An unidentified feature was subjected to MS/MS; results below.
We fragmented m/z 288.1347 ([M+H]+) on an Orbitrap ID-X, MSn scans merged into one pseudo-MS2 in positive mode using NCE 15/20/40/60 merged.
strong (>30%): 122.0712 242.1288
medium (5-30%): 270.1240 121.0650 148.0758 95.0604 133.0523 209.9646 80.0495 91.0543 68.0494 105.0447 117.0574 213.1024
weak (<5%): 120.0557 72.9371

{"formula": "C15H17N3O3", "smiles": "COc1cccc(C(O)C(=O)N2CCc3cn[nH]c3C2)c1"}
